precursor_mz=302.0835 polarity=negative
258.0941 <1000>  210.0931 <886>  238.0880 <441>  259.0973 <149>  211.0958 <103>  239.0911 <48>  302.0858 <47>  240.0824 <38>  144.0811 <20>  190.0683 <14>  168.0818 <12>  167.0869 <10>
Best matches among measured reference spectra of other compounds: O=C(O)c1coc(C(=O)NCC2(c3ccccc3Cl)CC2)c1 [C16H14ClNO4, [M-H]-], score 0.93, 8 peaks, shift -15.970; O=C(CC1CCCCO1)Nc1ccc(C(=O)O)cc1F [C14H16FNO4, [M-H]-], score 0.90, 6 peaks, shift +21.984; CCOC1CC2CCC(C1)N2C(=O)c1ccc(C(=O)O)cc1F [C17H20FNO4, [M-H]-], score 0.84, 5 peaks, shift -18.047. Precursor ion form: [M-H]-. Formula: C16H14FNO4. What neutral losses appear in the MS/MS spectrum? CO2 (carbon dioxide) to 258.0941. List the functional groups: carboxylic acid; amide; benzene ring; furan; aryl fluoride. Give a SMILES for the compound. O=C(O)c1coc(C(=O)NCC2(c3ccccc3F)CC2)c1. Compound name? 5-({[1-(2-fluorophenyl)cyclopropyl]methyl}carbamoyl)furan-3-carboxylic acid. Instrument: Bruker timsTOF Pro 2. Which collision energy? 20 eV. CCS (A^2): 180.6.
